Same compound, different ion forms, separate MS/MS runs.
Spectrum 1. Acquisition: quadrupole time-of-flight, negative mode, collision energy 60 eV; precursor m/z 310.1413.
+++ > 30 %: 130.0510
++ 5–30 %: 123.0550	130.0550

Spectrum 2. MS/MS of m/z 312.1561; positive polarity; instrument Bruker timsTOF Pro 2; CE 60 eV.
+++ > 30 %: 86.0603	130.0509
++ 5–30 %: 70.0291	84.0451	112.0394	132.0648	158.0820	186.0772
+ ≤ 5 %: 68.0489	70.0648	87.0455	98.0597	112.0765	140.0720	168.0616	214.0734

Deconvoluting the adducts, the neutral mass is 311.1486 from 310.1413 as [M-H]-; 311.1488 from 312.1561 as [M+H]+.
1. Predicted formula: C14H21N3O5
2. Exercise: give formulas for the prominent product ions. from the [M-H]- precursor, 130.0510 C5H8NO3-, 123.0550 C6H7N2O-
3. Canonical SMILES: CC(C)(C)c1noc(CCC(=O)N2CCOC(C(=O)O)C2)n1
